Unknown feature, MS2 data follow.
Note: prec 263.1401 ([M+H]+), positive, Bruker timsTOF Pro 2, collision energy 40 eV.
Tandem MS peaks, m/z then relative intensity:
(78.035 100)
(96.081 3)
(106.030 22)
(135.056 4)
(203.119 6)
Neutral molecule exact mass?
262.1317
Precursor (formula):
C14H19N2O3+
Major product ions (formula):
203.119 C12H15N2O+, 106.030 C6H4NO+, 78.035 C5H4N+
Q: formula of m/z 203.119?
C12H15N2O+
Fragment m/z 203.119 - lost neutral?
C2H4O2
Molecular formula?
C14H18N2O3
What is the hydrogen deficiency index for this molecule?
7
Predicted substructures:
ester, amide, methoxy, pyridine, piperidine
Output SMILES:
COC(=O)C1CCN(C(=O)c2ccccn2)CC1C
